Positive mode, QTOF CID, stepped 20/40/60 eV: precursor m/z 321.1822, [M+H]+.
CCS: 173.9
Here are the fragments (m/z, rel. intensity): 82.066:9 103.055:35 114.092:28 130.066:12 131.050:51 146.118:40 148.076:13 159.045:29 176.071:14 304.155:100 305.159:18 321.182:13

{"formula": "C17H24N2O4", "name": "2-{3-[(2S,4S)-4-methoxy-2-(methoxymethyl)pyrrolidin-1-yl]-3-oxopropyl}benzamide", "smiles": "COCC1CC(OC)CN1C(=O)CCc1ccccc1C(N)=O"}
